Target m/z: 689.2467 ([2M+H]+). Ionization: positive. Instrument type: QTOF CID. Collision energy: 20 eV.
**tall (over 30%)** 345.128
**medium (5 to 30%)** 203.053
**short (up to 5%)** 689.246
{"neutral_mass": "344.1195", "formula": "C18H20N2O3S", "fragments": "203.053 C12H11OS+", "smiles": "c1cc(OC)ccc1-c1csc(CNC(=O)C2CC(=O)N(C)C2)c1"}
